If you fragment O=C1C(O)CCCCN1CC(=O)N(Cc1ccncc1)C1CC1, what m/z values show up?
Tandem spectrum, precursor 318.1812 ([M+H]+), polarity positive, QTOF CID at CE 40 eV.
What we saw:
**Big peaks (30-100%)** 142.0868 [C7H12NO2+]; 114.0920 [C6H12NO+]
**Mid-size peaks (5-30%)** 170.0819 [C8H12NO3+]; 106.0657 [C7H8N+]; 93.0579 [C6H7N+]; 85.0657 [C5H9O+]; 70.0663 [C4H8N+]
**Small peaks (0-5%)** 149.1078 [C9H13N2+]; 148.0944; 96.0814 [C6H10N+]
